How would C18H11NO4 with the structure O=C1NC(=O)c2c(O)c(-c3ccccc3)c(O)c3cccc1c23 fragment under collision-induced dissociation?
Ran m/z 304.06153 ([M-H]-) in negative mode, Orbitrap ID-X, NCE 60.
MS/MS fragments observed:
41.99794	465
117.03365	329
205.06468	29
214.06462	999
216.08014	788
220.07524	24
221.05885	37
229.05139	22
230.05931	84
242.05940	555
248.06967	25
258.05405	96
260.06979	704
286.04874	32
304.05936	255
